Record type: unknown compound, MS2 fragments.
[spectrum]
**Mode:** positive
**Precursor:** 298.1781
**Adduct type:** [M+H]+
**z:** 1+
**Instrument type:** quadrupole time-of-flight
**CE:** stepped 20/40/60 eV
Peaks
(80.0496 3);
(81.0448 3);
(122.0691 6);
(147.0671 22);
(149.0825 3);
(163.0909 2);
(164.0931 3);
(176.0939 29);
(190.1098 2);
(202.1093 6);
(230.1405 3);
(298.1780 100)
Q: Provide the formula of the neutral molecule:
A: C15H19N7
Q: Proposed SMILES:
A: Cc1nc(N2CCC(c3cn[nH]c3)CC2)c2cnn(C)c2n1
